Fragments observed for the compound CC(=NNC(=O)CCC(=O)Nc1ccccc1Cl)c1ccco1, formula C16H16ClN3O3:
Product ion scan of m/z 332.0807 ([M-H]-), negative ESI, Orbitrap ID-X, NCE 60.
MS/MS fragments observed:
{[139.9920,3]|[126.0108,100]|[111.9968,3]|[98.0242,5] C4H4NO2-|[95.0608,8] C5H7N2-|[90.0342,25]|[41.9980,8] CNO-}
